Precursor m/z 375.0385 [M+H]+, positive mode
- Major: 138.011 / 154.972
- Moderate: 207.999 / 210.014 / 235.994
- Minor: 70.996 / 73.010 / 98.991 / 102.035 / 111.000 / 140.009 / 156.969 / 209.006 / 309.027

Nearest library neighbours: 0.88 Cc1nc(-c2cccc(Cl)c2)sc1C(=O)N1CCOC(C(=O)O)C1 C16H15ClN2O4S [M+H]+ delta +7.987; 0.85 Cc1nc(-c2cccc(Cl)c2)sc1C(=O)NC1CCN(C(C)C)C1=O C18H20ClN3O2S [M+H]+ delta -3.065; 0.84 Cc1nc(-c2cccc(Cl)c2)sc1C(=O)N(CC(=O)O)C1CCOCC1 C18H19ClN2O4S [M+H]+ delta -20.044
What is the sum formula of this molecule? C15H13ClF2N2O3S
Annotation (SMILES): Cc1nc(-c2ccc(Cl)cc2)sc1C(=O)NC(CC(F)F)C(=O)O
Name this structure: 2-{[2-(4-chlorophenyl)-4-methyl-1,3-thiazol-5-yl]formamido}-4,4-difluorobutanoic acid
Instrument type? Bruker timsTOF Pro 2
CE: 60 eV
CCS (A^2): 186.2
